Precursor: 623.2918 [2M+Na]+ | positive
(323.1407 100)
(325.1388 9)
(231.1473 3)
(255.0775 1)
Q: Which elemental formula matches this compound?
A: C14H24N2O3S
Q: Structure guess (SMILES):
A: CC(C1CC1)N(C(=O)CCN1CCCS1(=O)=O)C1CC1
Q: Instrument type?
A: Bruker timsTOF Pro 2
Q: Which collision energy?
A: stepped 20/40/60 eV
Q: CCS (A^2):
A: 238.8
